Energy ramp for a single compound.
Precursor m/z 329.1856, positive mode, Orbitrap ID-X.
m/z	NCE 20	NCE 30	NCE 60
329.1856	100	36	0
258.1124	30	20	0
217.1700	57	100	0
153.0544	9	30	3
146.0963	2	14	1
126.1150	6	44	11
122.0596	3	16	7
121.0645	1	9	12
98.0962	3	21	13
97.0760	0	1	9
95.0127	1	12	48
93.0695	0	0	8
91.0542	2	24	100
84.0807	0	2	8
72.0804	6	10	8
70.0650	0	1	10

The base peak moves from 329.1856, C19H25N2O3+, at the lowest energy to 91.0542, C7H7+, at the highest.
- What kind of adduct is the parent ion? [M+H]+
- Interpreted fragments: 217.1700 C14H21N2+, 153.0544 C8H9O3+, 146.0963 C10H12N+, 126.1150 C7H14N2+, 122.0596 C7H8NO+, 98.0962 C6H12N+, 95.0127 C5H3O2+, 91.0542 C7H7+
- Formula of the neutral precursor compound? C19H24N2O3
- Structure, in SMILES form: o1cccc1C(=O)OC(C)CN1CCN(Cc2ccccc2)CC1
- Identify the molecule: 2-(4-benzyl-1-piperazinyl)-1-methylethyl 2-furoate
